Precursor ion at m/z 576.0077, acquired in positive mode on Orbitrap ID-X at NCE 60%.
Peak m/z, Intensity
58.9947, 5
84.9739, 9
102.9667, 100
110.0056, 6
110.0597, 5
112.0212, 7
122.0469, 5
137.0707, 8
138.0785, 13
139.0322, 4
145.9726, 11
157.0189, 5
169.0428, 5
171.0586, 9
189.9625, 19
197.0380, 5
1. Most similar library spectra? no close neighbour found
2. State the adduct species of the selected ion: [M+H]+
3. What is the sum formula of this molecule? C17H17N7O8S4
4. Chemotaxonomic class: Beta lactams
5. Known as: cefotetan
6. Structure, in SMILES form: COC1(NC(=O)C2SC(=C(C(N)=O)C(=O)O)S2)C(=O)N2C(C(=O)O)=C(CSc3nnnn3C)CSC21
